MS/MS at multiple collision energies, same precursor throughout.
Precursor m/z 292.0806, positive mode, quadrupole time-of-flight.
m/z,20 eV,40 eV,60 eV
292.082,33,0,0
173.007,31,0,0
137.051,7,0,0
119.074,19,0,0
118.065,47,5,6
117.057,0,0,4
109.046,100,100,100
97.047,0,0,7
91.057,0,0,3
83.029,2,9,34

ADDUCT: [M+H-NH3]+
FORMULA: C15H17FN2O2S
SMILES: Cc1c(F)cccc1S(=O)(=O)NCC(N)c1ccccc1
